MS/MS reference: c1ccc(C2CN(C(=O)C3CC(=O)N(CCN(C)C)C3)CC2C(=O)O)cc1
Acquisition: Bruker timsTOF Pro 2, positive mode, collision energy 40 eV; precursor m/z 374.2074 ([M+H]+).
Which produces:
(72.0801,2)
(82.0648,4)
(110.0602,61)
(126.0553,2)
(129.0701,8)
(157.0651,3)
(192.1027,2)
(204.1025,6)
(246.1137,3)
(272.1275,4)
(286.1079,3)
(300.1221,5)
(329.1501,100)
(374.2073,5)
CCS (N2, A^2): 191.5
